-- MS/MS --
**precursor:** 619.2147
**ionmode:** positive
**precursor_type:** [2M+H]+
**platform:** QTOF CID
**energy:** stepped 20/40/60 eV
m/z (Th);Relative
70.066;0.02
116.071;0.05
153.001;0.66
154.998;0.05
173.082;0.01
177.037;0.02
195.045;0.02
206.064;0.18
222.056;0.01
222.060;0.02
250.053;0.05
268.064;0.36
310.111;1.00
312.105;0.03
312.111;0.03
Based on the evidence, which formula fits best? C15H19NO4S. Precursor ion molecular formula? C30H39N2O8S2+. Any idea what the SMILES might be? CC(C)S(=O)c1ccc(C(=O)N2CCCC2C(=O)O)cc1.
